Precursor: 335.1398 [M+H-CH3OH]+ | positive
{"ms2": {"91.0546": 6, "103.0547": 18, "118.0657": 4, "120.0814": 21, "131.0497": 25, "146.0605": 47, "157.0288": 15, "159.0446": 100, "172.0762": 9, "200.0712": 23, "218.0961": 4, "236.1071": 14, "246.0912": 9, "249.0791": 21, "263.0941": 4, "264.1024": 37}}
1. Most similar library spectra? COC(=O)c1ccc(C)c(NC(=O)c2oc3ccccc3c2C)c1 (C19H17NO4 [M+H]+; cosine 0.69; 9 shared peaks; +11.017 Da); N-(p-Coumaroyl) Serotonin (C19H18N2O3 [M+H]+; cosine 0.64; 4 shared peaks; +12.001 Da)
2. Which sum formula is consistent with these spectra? C21H22N2O4
3. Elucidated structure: COCc1c(C(=O)N(C)CC(=O)Nc2ccc(C)cc2)oc2ccccc12
4. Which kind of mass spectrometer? Bruker timsTOF Pro 2
5. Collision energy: 40 eV
6. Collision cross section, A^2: 182.3
